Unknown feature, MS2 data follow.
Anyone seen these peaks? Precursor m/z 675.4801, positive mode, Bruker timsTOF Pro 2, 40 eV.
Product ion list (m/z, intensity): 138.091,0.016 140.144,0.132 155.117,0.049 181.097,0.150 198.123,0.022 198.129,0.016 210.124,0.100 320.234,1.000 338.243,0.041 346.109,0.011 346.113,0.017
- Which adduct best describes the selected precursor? [2M+H]+
- Which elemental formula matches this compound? C18H31N3O3
- Predicted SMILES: O=C(NCC(C)c1c(C)noc1C)NCC(C)(O)C1CCCCC1
